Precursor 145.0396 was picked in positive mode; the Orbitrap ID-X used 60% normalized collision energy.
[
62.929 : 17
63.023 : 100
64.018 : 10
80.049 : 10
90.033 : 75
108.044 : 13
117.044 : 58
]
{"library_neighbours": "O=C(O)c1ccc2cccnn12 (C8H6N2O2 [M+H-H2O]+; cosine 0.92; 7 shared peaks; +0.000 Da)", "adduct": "[M+H-H2O]+", "candidate_formulas": "C8H6N2O2 (-0.2 ppm)", "formula": "C8H6N2O2", "fragments": "117.044 C7H5N2+", "groups": "carboxylic acid; pyridine", "smiles": "O=C(O)c1c[nH]c2cccnc12"}
